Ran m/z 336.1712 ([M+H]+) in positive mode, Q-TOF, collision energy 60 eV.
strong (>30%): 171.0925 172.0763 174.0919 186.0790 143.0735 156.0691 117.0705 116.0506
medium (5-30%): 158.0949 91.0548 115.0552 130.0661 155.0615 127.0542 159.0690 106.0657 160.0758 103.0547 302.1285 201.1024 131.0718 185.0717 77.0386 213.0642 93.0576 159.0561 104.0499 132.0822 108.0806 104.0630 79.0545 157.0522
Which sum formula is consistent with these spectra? C20H21N3O2. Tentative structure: c1cc(C)ccc1NC(=O)Cc1nc2ccc(C(C)C)cc2c(=O)[nH]1. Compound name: N-(4-methylphenyl)-2-[4-oxo-6-(propan-2-yl)-3,4-dihydroquinazolin-2-yl]acetamide.
